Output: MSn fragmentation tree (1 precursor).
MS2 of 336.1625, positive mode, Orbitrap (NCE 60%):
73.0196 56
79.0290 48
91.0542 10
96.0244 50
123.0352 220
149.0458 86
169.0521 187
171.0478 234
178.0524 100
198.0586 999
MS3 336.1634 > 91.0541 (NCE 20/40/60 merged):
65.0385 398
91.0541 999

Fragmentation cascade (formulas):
C16H20F2N5O+ -(C9H13F2N5O)-> C7H7+
adduct: [M+H]+
formula: C16H19F2N5O
smiles: FC(F)c1nnc2ccc(N3CC4(CCOCC4)C3C3CC3)nn12
